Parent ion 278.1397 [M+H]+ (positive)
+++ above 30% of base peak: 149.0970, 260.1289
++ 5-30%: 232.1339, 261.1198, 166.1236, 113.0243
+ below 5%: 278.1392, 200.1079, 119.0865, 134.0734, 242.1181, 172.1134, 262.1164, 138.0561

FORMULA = C15H19NO4
PRECURSOR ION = C15H20NO4+
GROUPS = carboxylic acid; amide; methoxy; benzene ring
SMILES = C(CNC(=O)C1CC1C(=O)O)c1ccc(C)c(OC)c1
INSTRUMENT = Bruker timsTOF Pro 2
COLLISION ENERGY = 20 eV
CCS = 166.2
